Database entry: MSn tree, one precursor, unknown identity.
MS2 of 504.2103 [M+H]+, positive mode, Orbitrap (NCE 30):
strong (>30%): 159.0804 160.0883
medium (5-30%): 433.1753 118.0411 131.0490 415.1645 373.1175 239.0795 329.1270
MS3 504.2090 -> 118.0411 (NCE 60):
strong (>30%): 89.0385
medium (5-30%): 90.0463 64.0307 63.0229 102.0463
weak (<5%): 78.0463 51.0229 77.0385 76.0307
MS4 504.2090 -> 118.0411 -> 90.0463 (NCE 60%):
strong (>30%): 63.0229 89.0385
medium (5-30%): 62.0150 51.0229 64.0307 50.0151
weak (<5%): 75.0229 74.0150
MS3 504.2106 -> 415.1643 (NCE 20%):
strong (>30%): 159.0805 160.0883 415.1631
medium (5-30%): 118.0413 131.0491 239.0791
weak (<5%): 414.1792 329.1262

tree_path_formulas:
C26H29F3N3O4+ -(CH6F3N)-> C25H23N2O4+
Q: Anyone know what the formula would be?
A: C26H28F3N3O4
Q: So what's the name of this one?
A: glucagon receptor antagonists-4
Q: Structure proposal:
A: CCCC(Oc1cc(C)c(-n2cc(C(F)(F)F)cn2)c(C)c1)c1ccc(C(=O)NCCC(=O)O)cc1
